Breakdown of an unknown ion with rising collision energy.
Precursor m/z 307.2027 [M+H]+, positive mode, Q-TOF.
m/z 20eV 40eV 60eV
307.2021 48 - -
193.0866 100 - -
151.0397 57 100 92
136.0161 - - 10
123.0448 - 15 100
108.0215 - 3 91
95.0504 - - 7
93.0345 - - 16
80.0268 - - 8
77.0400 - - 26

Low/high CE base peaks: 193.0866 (C11H13O3+) / 123.0448 (C7H7O2+).
FRAGMENTS	193.0866 C11H13O3+; 151.0397 C8H7O3+; 123.0448 C7H7O2+; 93.0345 C6H5O+; 77.0400 C6H5+
FORMULA	C17H26N2O3
SMILES	CNCC1CCN(C(=O)c2ccc(OC(C)C)c(OC)c2)C1
NAME	({1-[3-methoxy-4-(propan-2-yloxy)benzoyl]pyrrolidin-3-yl}methyl)(methyl)amine
